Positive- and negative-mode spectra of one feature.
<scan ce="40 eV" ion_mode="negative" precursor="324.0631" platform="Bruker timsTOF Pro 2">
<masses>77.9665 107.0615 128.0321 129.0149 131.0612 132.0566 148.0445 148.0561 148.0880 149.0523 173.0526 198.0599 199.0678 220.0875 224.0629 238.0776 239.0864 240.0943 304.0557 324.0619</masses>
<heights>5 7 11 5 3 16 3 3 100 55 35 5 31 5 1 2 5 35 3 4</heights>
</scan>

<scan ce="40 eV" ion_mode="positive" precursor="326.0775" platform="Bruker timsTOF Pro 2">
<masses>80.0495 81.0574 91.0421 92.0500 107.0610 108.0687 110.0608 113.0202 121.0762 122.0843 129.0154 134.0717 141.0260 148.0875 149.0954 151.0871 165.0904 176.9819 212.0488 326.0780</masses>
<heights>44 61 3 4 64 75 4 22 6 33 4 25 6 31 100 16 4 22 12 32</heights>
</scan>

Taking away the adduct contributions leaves 325.0704 from 324.0631 as [M-H]-, 325.0702 from 326.0775 as [M+H]+.
{"formula": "C14H13F2N3O2S", "fragments": "from the [M-H]- precursor, 304.0557 C14H11FN3O2S-; 148.0880 C8H10N3-; 132.0566 C7H6N3-; 107.0615 C6H7N2-; 77.9665 NO2S-", "smiles": "Cc1nc(NS(=O)(=O)c2cc(F)ccc2F)cc(C2CC2)n1"}
